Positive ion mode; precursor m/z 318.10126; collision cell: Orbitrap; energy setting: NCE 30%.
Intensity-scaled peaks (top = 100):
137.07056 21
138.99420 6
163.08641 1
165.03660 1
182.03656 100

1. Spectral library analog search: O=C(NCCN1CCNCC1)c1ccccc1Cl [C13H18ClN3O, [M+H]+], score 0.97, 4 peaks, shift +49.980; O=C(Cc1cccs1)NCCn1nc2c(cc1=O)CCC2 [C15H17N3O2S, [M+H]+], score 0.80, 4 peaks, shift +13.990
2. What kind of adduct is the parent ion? [M+H]+
3. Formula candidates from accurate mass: C14H21ClNO3P (-2.4 ppm), C16H16ClN3O2 (+2.8 ppm), C13H20Cl2F3N (+4.7 ppm); 25 CHNOPSFCl formulas within 5 ppm
4. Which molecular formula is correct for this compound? C16H16ClN3O2
5. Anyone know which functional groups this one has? amide, benzene ring, pyrimidine, aryl chloride
6. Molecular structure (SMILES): C1CC1c1cc(=O)n(CCNC(=O)c2ccc(Cl)cc2)cn1
